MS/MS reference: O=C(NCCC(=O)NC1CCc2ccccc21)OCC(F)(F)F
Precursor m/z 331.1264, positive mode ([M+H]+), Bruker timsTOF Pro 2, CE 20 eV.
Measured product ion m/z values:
STRONG [30-100%]: 117.070 [C9H9+]	198.038 [C6H7F3NO3+]
MEDIUM [5-30%]: 215.065 [C6H10F3N2O3+]	98.024 [C4H4NO2+]
Collision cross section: 177.2
